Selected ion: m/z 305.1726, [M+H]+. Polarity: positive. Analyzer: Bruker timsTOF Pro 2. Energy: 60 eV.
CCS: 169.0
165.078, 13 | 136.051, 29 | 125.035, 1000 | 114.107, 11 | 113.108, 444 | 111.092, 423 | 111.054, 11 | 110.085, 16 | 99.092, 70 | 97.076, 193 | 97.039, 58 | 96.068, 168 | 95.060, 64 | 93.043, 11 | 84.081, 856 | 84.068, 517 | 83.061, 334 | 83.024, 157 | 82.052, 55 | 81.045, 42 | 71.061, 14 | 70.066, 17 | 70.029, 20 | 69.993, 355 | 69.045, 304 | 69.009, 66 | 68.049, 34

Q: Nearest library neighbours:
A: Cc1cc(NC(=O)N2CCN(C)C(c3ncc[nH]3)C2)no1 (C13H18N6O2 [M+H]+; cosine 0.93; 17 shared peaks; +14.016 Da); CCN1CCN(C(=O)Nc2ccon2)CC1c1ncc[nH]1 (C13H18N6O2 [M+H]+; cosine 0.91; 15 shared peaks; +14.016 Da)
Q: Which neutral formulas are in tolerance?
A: C14H20N6O2 (+1.8 ppm), C13H24F4O3 (-2.7 ppm), C14H28N2OS2 (+3.3 ppm), C16H29ClOS (+8.4 ppm), C22H21F (+8.5 ppm); 23 CHNOPSFCl formulas within 10 ppm
Q: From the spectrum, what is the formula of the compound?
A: C14H20N6O2
Q: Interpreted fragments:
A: 125.035 C5H5N2O2+, 84.081 C5H10N+, 84.068 C4H8N2+
Q: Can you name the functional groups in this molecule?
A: tertiary amine, urea, piperazine, imidazole
Q: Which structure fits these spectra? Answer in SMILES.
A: CCN1CCN(C(=O)Nc2cc(C)on2)CC1c1ncc[nH]1
